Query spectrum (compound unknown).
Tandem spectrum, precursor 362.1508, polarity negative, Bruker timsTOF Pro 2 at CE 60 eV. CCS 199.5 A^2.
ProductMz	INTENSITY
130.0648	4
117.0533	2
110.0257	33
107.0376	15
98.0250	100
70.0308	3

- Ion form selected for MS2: [M-H]-
- Neutral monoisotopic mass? 363.1583
- Peak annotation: 110.0257 C5H4NO2-, 107.0376 C6H5NO-, 98.0250 C4H4NO2-
- Propose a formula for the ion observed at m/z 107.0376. C6H5NO-
- Composition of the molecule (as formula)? C21H21N3O3
- Any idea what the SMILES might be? COc1ccccc1N1CC(C(=O)NCc2cc3ccccc3[nH]2)CC1=O
- Compound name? N-[(1H-indol-2-yl)methyl]-1-(2-methoxyphenyl)-5-oxopyrrolidine-3-carboxamide
